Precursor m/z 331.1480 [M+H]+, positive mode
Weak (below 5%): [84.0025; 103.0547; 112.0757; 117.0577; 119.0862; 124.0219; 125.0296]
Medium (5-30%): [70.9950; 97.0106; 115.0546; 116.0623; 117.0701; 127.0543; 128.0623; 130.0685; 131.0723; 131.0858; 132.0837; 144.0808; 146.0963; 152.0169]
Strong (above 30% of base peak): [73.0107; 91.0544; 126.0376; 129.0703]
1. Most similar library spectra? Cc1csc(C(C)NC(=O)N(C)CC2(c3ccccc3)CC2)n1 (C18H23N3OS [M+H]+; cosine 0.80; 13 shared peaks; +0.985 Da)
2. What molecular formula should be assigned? C18H22N2O2S
3. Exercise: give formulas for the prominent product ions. 129.0703 C10H9+, 126.0376 C6H8NS+, 91.0544 C7H7+
4. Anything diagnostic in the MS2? 91.0544 = benzyl/tropylium
5. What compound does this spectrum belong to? 3-[2-(1-methoxyethyl)-4-methyl-1,3-thiazole-5-carbonyl]-2,3,4,5-tetrahydro-1H-3-benzazepine
6. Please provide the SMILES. COC(C)c1nc(C)c(C(=O)N2CCc3ccccc3CC2)s1
7. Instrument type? Bruker timsTOF Pro 2
8. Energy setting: 60 eV
9. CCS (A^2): 178.7
